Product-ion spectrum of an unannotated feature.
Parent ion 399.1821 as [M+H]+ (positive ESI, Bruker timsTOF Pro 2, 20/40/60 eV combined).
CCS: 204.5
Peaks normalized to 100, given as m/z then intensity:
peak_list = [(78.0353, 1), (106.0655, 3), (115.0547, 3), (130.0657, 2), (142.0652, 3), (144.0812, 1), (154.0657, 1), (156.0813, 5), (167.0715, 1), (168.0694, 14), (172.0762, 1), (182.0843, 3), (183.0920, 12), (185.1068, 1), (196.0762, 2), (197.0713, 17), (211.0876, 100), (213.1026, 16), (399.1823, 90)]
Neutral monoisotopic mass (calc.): 398.1743
PRECURSOR_FORMULA: C24H23N4O2+
Proposed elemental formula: C24H22N4O2
Degrees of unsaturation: 16
Elucidated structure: C1CC2(CN1C(=O)c1ccc(N(C)c3ccccc3)nc1)C(=O)Nc1ccccc12
